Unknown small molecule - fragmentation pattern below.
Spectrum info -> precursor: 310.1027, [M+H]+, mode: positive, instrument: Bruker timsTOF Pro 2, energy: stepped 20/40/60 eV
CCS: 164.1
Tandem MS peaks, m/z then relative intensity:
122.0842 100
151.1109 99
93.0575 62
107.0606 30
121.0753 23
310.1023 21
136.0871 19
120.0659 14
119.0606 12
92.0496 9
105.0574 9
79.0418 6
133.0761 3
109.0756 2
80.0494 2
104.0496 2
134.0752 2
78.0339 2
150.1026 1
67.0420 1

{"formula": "C14H16FN3O2S", "name": "N-[2-(dimethylamino)pyridin-3-yl]-4-fluoro-N-methylbenzene-1-sulfonamide", "smiles": "CN(C)c1ncccc1N(C)S(=O)(=O)c1ccc(F)cc1"}
